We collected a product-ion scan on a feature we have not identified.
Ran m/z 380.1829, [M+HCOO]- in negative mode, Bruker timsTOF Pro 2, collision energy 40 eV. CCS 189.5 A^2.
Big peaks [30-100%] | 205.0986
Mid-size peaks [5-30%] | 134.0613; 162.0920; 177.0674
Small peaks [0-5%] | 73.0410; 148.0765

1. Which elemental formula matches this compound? C17H25N3O4
2. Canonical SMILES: CCC(COC)NC(=O)NCC(=O)NC1CCOc2ccccc21
